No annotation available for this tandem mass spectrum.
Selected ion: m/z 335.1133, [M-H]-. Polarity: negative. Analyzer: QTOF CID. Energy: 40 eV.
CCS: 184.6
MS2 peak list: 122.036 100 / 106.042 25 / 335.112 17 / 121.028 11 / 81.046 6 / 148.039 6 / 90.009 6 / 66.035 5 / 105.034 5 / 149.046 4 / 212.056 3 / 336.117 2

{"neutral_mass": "336.1198", "precursor_ion": "C16H14F3N4O-", "formula": "C16H15F3N4O", "groups": "benzene ring, pyrazole, trifluoromethyl", "smiles": "Cc1cc(-c2nc(C(C)(C)c3cccc(C(F)(F)F)c3)no2)n[nH]1"}
